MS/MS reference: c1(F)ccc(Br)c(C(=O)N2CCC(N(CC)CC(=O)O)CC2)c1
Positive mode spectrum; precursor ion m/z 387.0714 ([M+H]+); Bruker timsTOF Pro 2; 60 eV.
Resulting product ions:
major, > 30 %: m/z 172.9405 [C6H3BrF+] 200.9359 [C7H3BrFO+]
moderate, 5–30 %: m/z 94.0220 [C6H3F+]
Collision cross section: 180.7
